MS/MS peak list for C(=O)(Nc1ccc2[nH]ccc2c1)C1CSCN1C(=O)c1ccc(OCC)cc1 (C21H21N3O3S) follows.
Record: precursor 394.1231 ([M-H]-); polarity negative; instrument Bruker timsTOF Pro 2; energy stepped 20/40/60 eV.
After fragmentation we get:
data = {394.1238: (100, "C21H20N3O3S-"), 217.0448: (25, "C11H9N2OS-"), 157.0411: (21, "C9H5N2O-"), 131.0620: (16, "C8H7N2-"), 183.0566: (15, "C11H7N2O-"), 228.1147: 8, 190.0876: (7, "C11H12NO2-"), 130.0542: (7, "C8H6N2-")}
